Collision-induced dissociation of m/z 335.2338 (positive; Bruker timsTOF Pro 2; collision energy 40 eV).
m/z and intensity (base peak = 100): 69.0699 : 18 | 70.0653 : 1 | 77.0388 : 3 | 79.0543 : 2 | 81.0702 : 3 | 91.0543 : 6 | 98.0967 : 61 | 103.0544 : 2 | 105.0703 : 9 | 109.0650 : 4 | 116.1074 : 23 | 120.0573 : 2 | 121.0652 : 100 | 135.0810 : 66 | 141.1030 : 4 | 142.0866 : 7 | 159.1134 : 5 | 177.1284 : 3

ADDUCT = [M+H]+
FORMULA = C19H30N2O3
SMILES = COc1cccc(C(NC(=O)N2CCC(C(C)O)C2)C(C)(C)C)c1
